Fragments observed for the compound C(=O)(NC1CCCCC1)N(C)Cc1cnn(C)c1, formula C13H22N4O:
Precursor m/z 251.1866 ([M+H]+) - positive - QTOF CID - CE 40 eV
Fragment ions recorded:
mz,intensity
83.061,11
95.061,100
97.076,3
126.103,8
